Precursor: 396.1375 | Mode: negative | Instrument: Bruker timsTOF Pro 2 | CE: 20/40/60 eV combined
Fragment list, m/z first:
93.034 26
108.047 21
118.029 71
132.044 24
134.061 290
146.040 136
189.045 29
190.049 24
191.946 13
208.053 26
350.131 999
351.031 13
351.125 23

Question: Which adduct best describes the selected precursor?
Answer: [M+HCOO]-
Question: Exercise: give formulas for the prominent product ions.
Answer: 350.131 C20H17FN3O2-; 146.040 C9H5FN-; 134.061 C8H8NO-; 118.029 C7H4NO-
Question: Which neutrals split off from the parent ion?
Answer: CH2O2 (formic acid from the adduct) to 350.131
Question: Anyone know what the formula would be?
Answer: C20H18FN3O2
Question: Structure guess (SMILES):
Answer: c1(O)ccccc1N1CCN(C(=O)c2cnc3ccc(F)cc3c2)CC1
